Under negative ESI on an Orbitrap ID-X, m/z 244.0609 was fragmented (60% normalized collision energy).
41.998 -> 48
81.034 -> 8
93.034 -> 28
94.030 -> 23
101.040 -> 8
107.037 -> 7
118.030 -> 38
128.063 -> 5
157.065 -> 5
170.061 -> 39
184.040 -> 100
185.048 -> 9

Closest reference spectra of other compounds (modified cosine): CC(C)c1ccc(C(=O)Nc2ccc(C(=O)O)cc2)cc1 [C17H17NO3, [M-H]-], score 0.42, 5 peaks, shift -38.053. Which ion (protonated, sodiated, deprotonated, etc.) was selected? [M-H]-. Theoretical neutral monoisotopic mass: 245.0688. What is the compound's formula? C13H11NO4. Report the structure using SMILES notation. COc1ccccc1-c1ccc(C(=O)O)c(=O)[nH]1.
